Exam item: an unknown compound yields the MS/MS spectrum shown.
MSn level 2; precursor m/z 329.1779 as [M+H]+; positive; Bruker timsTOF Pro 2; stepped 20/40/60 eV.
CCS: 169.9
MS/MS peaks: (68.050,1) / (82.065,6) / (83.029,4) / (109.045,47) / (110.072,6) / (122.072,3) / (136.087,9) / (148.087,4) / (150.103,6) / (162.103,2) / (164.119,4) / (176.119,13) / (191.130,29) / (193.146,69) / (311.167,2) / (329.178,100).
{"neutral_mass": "328.1699", "fragments": "164.119 C9H14N3+, 150.103 C8H12N3+, 148.087 C8H10N3+, 136.087 C7H10N3+, 110.072 C5H8N3+, 109.045 C7H6F+, 82.065 C5H8N+", "diagnostic_ions": "109.045 = fluorobenzyl", "formula": "C18H21FN4O", "groups": "amide, benzene ring, piperidine, aryl fluoride", "smiles": "O=C(Cc1ccccc1F)N1CCC(c2n[nH]c(C3CC3)n2)CC1"}
